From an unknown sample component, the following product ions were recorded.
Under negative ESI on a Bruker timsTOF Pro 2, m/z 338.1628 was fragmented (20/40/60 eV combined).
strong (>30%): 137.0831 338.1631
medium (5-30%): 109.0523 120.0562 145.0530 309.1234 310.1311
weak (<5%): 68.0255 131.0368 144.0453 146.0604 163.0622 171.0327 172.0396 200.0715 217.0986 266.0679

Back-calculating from [M-H]-, 338.1628 + 1.0073 yields a neutral mass of 339.1701 Da.
33 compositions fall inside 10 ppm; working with C18H21N5O2 (+1.6 ppm; RDBE 11).
Taking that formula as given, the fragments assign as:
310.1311 C16H16N5O2-, loss of ethylene (C2H4)
309.1234 C16H15N5O2-, loss of C2H5
200.0715 C12H10NO2-, loss of C6H10N4
145.0530 C7H5N4-, loss of C11H15NO2
144.0453 C9H6NO-, loss of C9H14N4O
137.0831 C6H9N4-, loss of C12H11NO2
120.0562 C6H6N3-, loss of C12H14N2O2
109.0523 C4H5N4-, loss of C14H15NO2
For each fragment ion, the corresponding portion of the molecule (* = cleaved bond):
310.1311 *Oc1cccc2[nH]cc(CC(=O)NC3(c4nnc[nH]4)CCC3)c12
309.1234 *Oc1cccc2[nH]cc(CC(=O)NC3(c4nnc[nH]4)CCC3)c12
200.0715 *C(=O)Cc1c[nH]c2cccc(OCC)c12
137.0831 *NC1(c2nnc[nH]2)CCC1
The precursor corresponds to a C18H21N5O2 species with structure CCOc1cccc2[nH]cc(CC(=O)NC3(c4nnc[nH]4)CCC3)c12.
